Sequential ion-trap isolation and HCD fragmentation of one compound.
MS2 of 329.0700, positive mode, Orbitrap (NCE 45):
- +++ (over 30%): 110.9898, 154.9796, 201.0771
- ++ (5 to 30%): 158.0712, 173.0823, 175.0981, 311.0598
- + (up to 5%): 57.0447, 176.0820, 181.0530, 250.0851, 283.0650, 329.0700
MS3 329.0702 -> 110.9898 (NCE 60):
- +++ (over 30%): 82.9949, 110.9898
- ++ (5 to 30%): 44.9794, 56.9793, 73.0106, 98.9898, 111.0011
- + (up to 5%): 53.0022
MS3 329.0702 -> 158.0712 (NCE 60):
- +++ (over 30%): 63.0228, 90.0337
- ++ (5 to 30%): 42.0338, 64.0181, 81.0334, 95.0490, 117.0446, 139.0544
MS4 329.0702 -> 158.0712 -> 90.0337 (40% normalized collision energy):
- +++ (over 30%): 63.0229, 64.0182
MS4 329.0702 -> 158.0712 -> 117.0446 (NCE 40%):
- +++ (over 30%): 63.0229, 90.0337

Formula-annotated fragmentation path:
C15H13N4O3S+ -(C10H10N4O2)-> C5H3OS+
C15H13N4O3S+ -(C6H5NO3S)-> C9H8N3+ -(C3H4N2)-> C6H4N+
C15H13N4O3S+ -(C6H5NO3S)-> C9H8N3+ -(C2H3N)-> C7H5N2+
Name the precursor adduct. [M+H]+. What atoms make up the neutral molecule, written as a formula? C15H12N4O3S. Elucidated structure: c1(-c2cccc(NC(=O)c3ccc(C(=O)O)s3)c2)n[nH]c(C)n1.
